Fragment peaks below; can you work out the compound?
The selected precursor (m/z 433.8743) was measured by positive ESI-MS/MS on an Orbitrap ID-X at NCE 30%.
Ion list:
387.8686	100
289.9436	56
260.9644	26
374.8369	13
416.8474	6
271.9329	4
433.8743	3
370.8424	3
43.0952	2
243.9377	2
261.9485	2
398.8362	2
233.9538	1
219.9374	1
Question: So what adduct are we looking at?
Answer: [M+H]+
Question: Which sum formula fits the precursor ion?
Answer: C9H10I2NO3+
Question: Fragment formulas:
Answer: 416.8474 C9H7I2O3+, 387.8686 C8H8I2NO+, 289.9436 C9H7IO3+, 271.9329 C9H5IO2+, 260.9644 C8H8INO+
Question: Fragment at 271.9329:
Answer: C9H5IO2+
Question: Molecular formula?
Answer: C9H9I2NO3
Question: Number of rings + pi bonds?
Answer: 5
Question: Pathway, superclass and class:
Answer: Amino acids and Peptides; Small peptides; Aminoacids
Question: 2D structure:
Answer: NC(Cc1cc(I)c(O)c(I)c1)C(=O)O
Question: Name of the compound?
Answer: 3,5-Diiodo-L-tyrosine
